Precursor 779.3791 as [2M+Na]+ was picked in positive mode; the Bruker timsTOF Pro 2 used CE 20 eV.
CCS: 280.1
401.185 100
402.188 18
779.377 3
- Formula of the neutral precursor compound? C23H26N2O3
